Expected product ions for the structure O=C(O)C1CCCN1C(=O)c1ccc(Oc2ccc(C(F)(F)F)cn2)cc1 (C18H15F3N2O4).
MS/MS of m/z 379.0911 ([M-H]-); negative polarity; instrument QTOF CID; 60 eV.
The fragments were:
162.0171	1000 "C6H3F3NO-"
142.0109	150 "C6H2F2NO-"
115.0002	71
122.0054	35
